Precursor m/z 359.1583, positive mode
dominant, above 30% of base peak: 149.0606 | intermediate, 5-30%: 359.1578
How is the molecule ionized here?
[M+H]+
Formula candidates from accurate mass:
C17H21F3N2O3 (+1.7 ppm), C15H18N8O3 (+2.3 ppm), C13H20F2N8S (+2.9 ppm), C15H26N4O2S2 (+3.6 ppm), C18H28FO2PS (-6.0 ppm); 75 CHNOPSFCl formulas within 10 ppm
So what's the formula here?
C17H21F3N2O3
Which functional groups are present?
amide; secondary amine; benzene ring; piperidine; trifluoromethyl
What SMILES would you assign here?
CC(=O)N1CC(NCc2cccc3c2OCCO3)CCC1C(F)(F)F
Substance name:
1-(5-{[(2,3-dihydro-1,4-benzodioxin-5-yl)methyl]amino}-2-(trifluoromethyl)piperidin-1-yl)ethan-1-one
Instrument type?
Bruker timsTOF Pro 2
CE:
20 eV
Collision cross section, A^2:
178.0
